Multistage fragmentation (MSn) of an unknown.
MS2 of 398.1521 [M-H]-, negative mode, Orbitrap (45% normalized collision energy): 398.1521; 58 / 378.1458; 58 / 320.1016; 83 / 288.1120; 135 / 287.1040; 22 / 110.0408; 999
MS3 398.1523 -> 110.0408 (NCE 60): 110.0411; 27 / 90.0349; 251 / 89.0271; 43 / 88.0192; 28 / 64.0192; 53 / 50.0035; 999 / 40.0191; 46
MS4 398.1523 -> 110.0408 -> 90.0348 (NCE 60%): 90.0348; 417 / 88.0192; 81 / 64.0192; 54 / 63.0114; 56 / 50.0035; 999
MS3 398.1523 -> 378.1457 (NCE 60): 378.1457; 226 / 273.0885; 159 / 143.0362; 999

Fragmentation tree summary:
C22H17FN7- -(C16H12N6)-> C6H5FN- -(FH)-> C6H4N-
C22H17FN7- -(FH)-> C22H16N7-
Proposed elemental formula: C22H18FN7. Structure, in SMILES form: Cc1cccc(-c2[nH]c(CNc3ccccc3F)nc2-c2ccc3ncnn3c2)n1. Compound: vactosertib.
